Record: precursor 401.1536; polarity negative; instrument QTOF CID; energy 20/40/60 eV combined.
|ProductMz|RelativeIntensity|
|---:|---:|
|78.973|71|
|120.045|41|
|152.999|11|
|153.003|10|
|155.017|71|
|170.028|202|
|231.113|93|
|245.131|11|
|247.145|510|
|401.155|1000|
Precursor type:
[M-H]-
Which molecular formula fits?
C21H26N2O4S
Label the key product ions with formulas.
247.145 C14H19N2O2-, 231.113 C13H15N2O2-, 170.028 C7H8NO2S-
Calculate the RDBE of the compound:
10
Class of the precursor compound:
Organoheterocyclic compounds / Piperidines
Moieties:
amide; methoxy; sulfonamide; benzene ring; piperidine
Connectivity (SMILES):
COc1ccc(CNC(=O)C2CCN(S(=O)(=O)Cc3ccccc3)CC2)cc1
